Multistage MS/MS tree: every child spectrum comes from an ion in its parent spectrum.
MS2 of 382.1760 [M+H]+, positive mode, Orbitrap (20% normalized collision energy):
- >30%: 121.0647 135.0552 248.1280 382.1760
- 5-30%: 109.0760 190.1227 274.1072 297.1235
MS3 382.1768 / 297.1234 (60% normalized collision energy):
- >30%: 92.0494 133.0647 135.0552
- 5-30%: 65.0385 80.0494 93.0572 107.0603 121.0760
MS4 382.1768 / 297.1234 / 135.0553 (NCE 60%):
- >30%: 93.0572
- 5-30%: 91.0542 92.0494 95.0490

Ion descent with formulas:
C21H24N3O4+, minus C4H7NO gives C17H17N2O3+, minus C10H10O2 gives C7H7N2O+
Write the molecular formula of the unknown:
C21H23N3O4
Compound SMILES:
COc1ccc(C2C(C(=O)NCc3ccncc3)OCC(=O)N2C2CC2)cc1
